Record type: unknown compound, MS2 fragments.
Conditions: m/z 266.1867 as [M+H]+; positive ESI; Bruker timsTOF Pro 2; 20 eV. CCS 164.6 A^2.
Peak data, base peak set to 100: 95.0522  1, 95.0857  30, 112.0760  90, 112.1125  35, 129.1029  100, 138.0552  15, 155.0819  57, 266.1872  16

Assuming [M+H]+, subtracting the adduct gives 266.1867 - 1.0073 = 265.1794 Da for the neutral.
The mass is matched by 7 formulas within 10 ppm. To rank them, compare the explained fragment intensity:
C14H23N3O2 +1.5 ppm, 100%
C7H20FN9O +7.3 ppm, 78%
C11H24FN3O3 -2.8 ppm, 41%
Taking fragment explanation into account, C14H23N3O2 ranks highest (+1.5 ppm; RDBE 5).
MS2 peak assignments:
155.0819 C7H11N2O2+, loss of C7H13N
129.1029 C6H13N2O+, loss of C8H11NO
112.1125 C7H14N+, loss of C7H10N2O2
112.0760 C6H10NO+, loss of C8H14N2O
95.0857 C7H11+, loss of C7H13N3O2
Matched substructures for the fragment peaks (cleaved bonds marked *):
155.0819 *C(=O)NC1CCC(C(N)=O)C1
129.1029 *NC1CCC(C(N)=O)C1
112.1125 *NC1CC2CCCC21
112.0760 *C1CCC(C(N)=O)C1
Assigned: rac-(1R,3S)-3-[({bicyclo[3.2.0]heptan-6-yl}carbamoyl)amino]cyclopentane-1-carboxamide / C14H23N3O2 / NC(=O)C1CCC(NC(=O)NC2CC3CCCC32)C1
